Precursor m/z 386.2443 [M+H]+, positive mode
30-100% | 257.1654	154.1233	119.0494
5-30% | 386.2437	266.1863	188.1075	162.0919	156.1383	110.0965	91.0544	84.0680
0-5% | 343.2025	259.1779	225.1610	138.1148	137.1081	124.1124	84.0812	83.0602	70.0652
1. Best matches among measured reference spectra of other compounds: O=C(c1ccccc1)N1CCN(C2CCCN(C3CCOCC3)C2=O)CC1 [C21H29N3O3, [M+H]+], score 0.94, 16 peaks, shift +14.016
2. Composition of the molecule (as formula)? C22H31N3O3
3. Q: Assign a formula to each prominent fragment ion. 257.1654 C16H21N2O+; 162.0919 C10H12NO+; 154.1233 C9H16NO+; 119.0494 C8H7O+; 91.0544 C7H7+
4. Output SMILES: Cc1cccc(C(=O)N2CCN(C3CCCN(C4CCOCC4)C3=O)CC2)c1
5. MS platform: Bruker timsTOF Pro 2
6. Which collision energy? 40 eV
7. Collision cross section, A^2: 205.0
